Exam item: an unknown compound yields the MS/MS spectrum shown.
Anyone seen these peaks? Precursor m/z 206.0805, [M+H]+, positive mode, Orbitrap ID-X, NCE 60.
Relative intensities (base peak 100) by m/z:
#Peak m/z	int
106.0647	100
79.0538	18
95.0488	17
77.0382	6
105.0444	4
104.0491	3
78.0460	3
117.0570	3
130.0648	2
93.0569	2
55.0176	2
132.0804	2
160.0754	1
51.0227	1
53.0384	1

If [M+H]+ is correct, the neutral compound is 206.0805 - 1.0073 = 205.0732 Da.
Tolerance 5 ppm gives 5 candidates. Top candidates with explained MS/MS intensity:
C6H12ClN5O +0.9 ppm, 27%
C5H12N5O2P +1.8 ppm, 21%
C9H13F2NS -2.2 ppm, 80%
C11H11NO3 -3.3 ppm, 98%
m/z 55.0176: C3H3O+ (C11H11NO3); unassigned (C9H13F2NS).
Given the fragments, C11H11NO3 is the most plausible formula (-3.3 ppm; RDBE 7).
Fragment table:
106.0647 C7H8N+, loss of C4H4O3
104.0491 C7H6N+, loss of C4H6O3
79.0538 C6H7+, loss of C5H5NO3
77.0382 C6H5+, loss of C5H7NO3; phenyl
Substructure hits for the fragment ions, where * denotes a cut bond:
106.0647 *CN(*)c1ccccc1
104.0491 *CN(*)c1ccccc1
79.0538 *c1ccccc1
77.0382 *c1ccccc1
Verdict: O=C(O)C1CC(=O)N(c2ccccc2)C1 (formula C11H11NO3).
